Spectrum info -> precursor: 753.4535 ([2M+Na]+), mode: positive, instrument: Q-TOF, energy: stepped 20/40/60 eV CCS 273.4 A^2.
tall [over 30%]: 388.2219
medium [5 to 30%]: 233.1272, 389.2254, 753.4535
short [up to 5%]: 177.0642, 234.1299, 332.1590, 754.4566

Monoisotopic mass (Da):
365.2315
What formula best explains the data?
C19H31N3O4
Which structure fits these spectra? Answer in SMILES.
CC(C)c1cc(C(=O)N(CCC(=O)O)C2CCOCC2)nn1C(C)(C)C
